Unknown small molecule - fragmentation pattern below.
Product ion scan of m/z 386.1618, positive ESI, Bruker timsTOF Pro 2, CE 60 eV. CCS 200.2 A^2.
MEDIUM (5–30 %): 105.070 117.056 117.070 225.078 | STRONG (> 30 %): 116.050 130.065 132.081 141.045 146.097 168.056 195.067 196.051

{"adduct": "[M+H]+", "formula": "C22H19N5O2", "smiles": "O=C(Cn1cnc2c(cnn2-c2ccccc2)c1=O)N1CCc2ccccc2C1"}
